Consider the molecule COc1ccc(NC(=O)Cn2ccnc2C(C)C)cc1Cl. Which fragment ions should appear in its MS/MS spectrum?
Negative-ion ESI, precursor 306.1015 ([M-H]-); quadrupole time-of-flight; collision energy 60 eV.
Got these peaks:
strong (>30%): 132.0095 [C7H2NO2-] 167.9861 [C7H3ClNO2-]
medium (5-30%): 89.0033 [C6HO-]
weak (<5%): 109.0767 [C6H9N2-]
